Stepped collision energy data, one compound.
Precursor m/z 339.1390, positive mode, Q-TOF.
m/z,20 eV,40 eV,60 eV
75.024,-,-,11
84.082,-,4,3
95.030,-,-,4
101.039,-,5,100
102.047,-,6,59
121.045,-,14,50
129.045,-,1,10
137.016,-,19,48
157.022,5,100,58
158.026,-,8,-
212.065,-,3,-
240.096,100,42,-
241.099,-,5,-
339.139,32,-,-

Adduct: [M+H]+
Fragments: 240.096 C13H16ClFN+, 157.022 C8H7ClF+, 121.045 C8H6F+
Formula: C16H20ClFN4O
Smiles: OCc1cn(C2CCCN(CCc3c(F)cccc3Cl)C2)nn1
Name: (1-{1-[2-(2-chloro-6-fluorophenyl)ethyl]piperidin-3-yl}-1H-1,2,3-triazol-4-yl)methanol
